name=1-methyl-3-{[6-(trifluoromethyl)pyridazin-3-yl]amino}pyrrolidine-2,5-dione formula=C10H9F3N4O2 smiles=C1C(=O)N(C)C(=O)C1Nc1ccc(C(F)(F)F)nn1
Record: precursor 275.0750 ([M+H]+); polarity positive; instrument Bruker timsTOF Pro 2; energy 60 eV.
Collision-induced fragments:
mass/charge|relative abundance|ion
68.995|470|CF3+
84.045|867|C4H6NO+
89.020|569|
112.040|856|C5H6NO2+
116.031|1000|
144.038|397|
164.044|778|C5H5F3N3+
188.044|319|C7H5F3N3+
